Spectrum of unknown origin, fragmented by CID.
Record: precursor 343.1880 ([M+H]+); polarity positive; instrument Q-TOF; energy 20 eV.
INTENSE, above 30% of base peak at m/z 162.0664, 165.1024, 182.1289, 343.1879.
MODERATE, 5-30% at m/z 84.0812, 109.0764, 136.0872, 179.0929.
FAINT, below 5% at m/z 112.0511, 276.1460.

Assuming [M+H]+, what neutral mass results? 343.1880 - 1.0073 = 342.1807 Da.
Taking C17H22N6O2 from the 45 candidates at 10 ppm (+0.9 ppm error, RDBE 10).
What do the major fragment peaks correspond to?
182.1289 C9H16N3O+, loss of C8H7N3O
179.0929 C8H11N4O+, loss of C9H12N2O
165.1024 C9H13N2O+, loss of C8H10N4O
162.0664 C8H8N3O+, loss of C9H15N3O
136.0872 C7H10N3+, loss of C10H13N3O2
109.0764 C6H9N2+, loss of C11H14N4O2
84.0812 C5H10N+, loss of C12H13N5O2
Fragment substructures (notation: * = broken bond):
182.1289 *NC1(c2noc(CC)n2)CCCC1
179.0929 *NC(=O)Nc1cnc(C2CC2)nc1
165.1024 *C1(c2noc(CC)n2)CCCC1
162.0664 *C(=O)Nc1cnc(C2CC2)nc1
ID: c1(C2(NC(=O)Nc3cnc(C4CC4)nc3)CCCC2)noc(CC)n1  FORMULA: C17H22N6O2
